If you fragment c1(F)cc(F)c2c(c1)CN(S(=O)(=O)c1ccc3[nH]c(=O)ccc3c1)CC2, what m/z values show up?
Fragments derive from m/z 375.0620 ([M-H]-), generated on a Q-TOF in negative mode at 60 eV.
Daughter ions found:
5-30% | 114.035 [C8H4N-], 142.030 [C9H4NO-], 144.045 [C9H6NO-], 159.032
>30% | 143.037
CCS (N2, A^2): 185.7
